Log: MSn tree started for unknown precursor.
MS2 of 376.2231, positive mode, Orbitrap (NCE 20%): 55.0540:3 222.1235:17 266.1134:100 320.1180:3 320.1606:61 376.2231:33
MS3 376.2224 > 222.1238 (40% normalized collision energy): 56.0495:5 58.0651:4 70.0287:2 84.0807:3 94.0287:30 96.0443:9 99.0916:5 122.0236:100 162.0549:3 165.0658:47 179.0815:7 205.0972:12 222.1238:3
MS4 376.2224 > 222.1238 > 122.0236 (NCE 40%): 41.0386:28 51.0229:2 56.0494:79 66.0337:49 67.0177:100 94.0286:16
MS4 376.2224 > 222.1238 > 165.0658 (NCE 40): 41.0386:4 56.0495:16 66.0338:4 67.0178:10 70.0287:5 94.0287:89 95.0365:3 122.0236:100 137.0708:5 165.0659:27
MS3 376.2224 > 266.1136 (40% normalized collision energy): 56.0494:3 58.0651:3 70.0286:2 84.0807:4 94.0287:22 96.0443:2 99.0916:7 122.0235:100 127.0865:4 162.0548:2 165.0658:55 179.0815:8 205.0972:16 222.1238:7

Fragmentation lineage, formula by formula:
C20H30N3O4+ -(C9H14O2)-> C11H16N3O2+ -(C5H12N2)-> C6H4NO2+
C20H30N3O4+ -(C9H14O2)-> C11H16N3O2+ -(C3H7N)-> C8H9N2O2+
C20H30N3O4+ -(C8H14)-> C12H16N3O4+
- Fragmented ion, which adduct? [M+H]+
- Deduce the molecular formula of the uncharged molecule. C20H29N3O4
- Give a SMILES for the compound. CC1CN(C(=O)OC(C)(C)C)CCN1C(=O)c1ccnc(OCC2CC2)c1
